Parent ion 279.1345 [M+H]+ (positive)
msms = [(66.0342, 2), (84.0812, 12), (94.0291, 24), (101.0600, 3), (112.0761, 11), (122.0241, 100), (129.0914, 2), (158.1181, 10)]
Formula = C14H18N2O4
Smiles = C(C)OC(=O)C1CCCN(C(=O)c2cccnc2O)C1
Instrument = Bruker timsTOF Pro 2
Collision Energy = 40 eV
Ccs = 161.1
